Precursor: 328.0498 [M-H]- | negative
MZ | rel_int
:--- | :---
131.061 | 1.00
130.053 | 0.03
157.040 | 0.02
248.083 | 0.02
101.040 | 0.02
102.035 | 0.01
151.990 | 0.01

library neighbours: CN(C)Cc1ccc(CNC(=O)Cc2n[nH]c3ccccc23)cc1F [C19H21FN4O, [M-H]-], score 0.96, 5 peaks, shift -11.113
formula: C16H12ClN3O3
fragments: 131.061 C8H7N2-, 130.053 C8H6N2-
groups: carboxylic acid, amide, benzene ring, pyrazole, aryl chloride
smiles: O=C(Cc1n[nH]c2ccccc12)Nc1cc(Cl)cc(C(=O)O)c1
instrument: Bruker timsTOF Pro 2
collision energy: 40 eV
ccs: 167.2
